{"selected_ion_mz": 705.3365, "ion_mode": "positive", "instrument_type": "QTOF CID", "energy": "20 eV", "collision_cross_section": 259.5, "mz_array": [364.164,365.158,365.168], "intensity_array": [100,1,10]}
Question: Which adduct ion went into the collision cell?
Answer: [2M+Na]+
Question: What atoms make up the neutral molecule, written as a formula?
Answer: C19H23N3O3
Question: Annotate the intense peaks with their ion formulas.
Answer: 364.164 C19H23N3NaO3+
